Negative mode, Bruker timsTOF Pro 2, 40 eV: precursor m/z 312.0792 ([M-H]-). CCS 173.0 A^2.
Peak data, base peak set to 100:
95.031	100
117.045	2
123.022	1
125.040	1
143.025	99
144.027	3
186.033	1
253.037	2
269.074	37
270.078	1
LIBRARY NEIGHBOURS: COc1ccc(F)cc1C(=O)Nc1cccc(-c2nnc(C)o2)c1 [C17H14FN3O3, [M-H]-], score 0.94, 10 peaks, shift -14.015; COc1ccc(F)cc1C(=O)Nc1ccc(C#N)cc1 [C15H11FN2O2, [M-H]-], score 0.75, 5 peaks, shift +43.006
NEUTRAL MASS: 313.0863
CANDIDATE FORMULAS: C16H12FN3O3 (+0.7 ppm), C13H16ClF4NO (+2.6 ppm), C10H13FN7O2P (+4.0 ppm), C11H18F3N3S2 (-9.4 ppm); 54 CHNOPSFCl formulas within 10 ppm
FORMULA: C16H12FN3O3
FRAGMENTS: 143.025 C8H3N2O-, 95.031 C6H4F-
GROUPS: amide, methoxy, benzene ring, aryl fluoride
SMILES: COc1ccc(F)cc1C(=O)Nc1cccc(-c2nnco2)c1
